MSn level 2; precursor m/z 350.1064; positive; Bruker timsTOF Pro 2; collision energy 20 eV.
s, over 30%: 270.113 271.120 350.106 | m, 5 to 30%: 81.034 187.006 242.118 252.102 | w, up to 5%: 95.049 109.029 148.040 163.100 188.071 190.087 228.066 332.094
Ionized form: [M+H]+. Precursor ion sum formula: C17H20NO5S+. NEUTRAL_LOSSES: H2O (water) to 332.094. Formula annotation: C17H19NO5S. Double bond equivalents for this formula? 9. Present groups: amide; benzene ring; furan. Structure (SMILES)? CC1(C)Cc2cccc(NC(=O)c3ccc(CS(C)(=O)=O)o3)c2O1. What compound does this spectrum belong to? N-(2,2-dimethyl-2,3-dihydro-1-benzofuran-7-yl)-5-(methanesulfonylmethyl)furan-2-carboxamide.
